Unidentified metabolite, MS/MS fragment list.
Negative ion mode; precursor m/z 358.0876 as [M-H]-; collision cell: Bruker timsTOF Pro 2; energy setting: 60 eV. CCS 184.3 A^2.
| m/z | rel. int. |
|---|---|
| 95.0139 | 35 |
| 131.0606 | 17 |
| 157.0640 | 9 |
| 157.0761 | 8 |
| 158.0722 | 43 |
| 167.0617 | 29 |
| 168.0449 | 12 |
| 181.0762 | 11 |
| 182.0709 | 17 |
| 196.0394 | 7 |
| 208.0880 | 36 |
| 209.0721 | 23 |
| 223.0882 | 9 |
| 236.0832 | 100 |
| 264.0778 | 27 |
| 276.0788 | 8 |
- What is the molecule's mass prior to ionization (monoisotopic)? 359.0940
- Give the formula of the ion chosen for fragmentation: C17H16N3O4S-
- What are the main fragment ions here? 158.0722 C9H8N3-
- Label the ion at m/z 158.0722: C9H8N3-
- Chemical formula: C17H17N3O4S
- What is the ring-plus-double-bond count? 11
- Common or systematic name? 3,4-dimethoxy-N-[3-(1H-pyrazol-1-yl)phenyl]benzene-1-sulfonamide
- Top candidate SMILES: COc1ccc(S(=O)(=O)Nc2cccc(-n3cccn3)c2)cc1OC
